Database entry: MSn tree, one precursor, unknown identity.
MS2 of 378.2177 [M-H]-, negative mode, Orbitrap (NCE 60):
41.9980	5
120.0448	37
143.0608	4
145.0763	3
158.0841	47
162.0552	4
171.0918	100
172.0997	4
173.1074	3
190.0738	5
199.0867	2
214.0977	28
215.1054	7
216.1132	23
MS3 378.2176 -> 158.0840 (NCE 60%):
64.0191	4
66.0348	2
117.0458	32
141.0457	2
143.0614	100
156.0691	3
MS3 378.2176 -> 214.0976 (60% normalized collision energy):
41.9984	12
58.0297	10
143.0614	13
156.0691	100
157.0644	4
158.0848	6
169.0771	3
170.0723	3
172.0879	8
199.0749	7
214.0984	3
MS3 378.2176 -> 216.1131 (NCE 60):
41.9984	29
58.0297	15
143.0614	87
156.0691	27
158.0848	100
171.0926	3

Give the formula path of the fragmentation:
C23H28N3O2- -(C13H18NO2)-> C10H10N2-
C23H28N3O2- -(C11H16O)-> C12H12N3O-
C23H28N3O2- -(C11H14O)-> C12H14N3O-
Formula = C23H29N3O2
Smiles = CCCCOc1ccc(CNC(=O)CCc2ccc3nc(CC)[nH]c3c2)cc1
Name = N-[(4-BUTOXYPHENYL)METHYL]-3-(2-ETHYL-1H-1,3-BENZODIAZOL-5-YL)PROPANAMIDE
